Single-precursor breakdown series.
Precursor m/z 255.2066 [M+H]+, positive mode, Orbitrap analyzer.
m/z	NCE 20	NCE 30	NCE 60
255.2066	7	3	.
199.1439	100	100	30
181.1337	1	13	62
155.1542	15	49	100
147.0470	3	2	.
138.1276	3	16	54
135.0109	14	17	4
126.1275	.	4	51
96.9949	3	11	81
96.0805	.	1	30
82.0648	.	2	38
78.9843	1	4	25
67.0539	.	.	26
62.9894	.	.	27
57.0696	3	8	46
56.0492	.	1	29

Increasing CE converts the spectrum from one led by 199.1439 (C10H19N2O2+) to one led by 155.1542 (C9H19N2+).
Annotate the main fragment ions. 199.1439 C10H19N2O2+, 181.1337 C10H17N2O+, 155.1542 C9H19N2+, 138.1276 C9H16N+, 126.1275 C8H16N+, 96.0805 C6H10N+, 82.0648 C5H8N+, 67.0539 C5H7+. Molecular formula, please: C14H26N2O2. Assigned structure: CC(C)(C)OC(=O)N1CC(CC2CCNCC2)C1.
